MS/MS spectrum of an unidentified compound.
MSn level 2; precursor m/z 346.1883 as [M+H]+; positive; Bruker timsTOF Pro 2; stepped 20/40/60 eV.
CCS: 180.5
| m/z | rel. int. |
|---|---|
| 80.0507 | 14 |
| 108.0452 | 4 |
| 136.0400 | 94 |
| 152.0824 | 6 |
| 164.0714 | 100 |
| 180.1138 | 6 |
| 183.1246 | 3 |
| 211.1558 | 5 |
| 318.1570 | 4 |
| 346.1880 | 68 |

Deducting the [M+H]+ adduct from the precursor gives 346.1883 - 1.0073 = 345.1810 Da.
10 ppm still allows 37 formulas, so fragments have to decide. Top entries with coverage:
C14H24FN5O4 -0.6 ppm, 100%
C15H28N3O4P -2.1 ppm, 100%
C17H23N5O3 +2.7 ppm, 100%
C12H24ClN9O +5.2 ppm, 100%
C11H24N9O2P +5.7 ppm, 100%
Candidate C17H23N5O3 preferred (+2.7 ppm, RDBE 9); candidates such as C14H24FN5O4 achieve the same coverage only with more heteroatom kinds.
MS2 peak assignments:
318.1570 C15H20N5O3+, loss of ethylene (C2H4)
164.0714 C9H10NO2+, loss of C8H14N4O
152.0824 C7H10N3O+, loss of C10H14N2O2
136.0400 C7H6NO2+, loss of C10H18N4O
108.0452 C6H6NO+, loss of C11H18N4O2
80.0507 C5H6N+, loss of C12H18N4O3
Which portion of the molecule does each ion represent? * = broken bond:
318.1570 *Oc1nccc(C)c1C(=O)N(C)CC1OCCC1c1ncn[nH]1
164.0714 *C(=O)c1c(C)ccnc1OCC
152.0824 *CC1OCCC1c1ncn[nH]1
136.0400 *Oc1nccc(C)c1C(*)=O
Correct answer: O(CC)c1nccc(C)c1C(=O)N(C)CC1OCCC1c1ncn[nH]1 with formula C17H23N5O3
